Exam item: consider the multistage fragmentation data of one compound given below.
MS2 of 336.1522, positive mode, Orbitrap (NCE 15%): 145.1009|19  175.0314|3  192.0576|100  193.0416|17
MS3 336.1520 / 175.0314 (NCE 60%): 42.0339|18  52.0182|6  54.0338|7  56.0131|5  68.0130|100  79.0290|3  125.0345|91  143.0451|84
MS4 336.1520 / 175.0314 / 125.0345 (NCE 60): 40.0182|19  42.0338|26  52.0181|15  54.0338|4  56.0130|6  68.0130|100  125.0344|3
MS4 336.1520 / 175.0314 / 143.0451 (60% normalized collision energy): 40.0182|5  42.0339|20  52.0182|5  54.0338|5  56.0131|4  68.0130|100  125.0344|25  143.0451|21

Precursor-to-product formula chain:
C17H20F2N3O2+, minus C11H15N gives C6H5F2N2O2+, minus CF2 gives C5H5N2O2+
- Note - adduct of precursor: [M+H]+
- What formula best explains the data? C17H19F2N3O2
- What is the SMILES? Cn1nc(C(=O)NC2(C)CCCc3ccccc32)cc1OC(F)F
